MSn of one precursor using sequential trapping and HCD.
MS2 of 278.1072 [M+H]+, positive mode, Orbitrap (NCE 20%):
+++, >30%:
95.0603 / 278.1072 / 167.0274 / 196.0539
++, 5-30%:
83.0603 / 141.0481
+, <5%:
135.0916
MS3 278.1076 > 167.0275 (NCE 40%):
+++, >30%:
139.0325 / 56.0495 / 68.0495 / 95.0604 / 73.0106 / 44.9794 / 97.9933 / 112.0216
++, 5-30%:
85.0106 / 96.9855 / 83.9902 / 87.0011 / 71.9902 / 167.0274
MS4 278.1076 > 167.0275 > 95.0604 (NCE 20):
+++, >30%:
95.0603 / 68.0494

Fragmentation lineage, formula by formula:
C12H16N5OS+ -(C5H9N3)-> C7H7N2OS+ -(C2OS)-> C5H7N2+
1. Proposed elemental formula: C12H15N5OS
2. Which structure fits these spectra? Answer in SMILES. O=C(NCc1ccnn1C)c1cnc(NC2CC2)s1
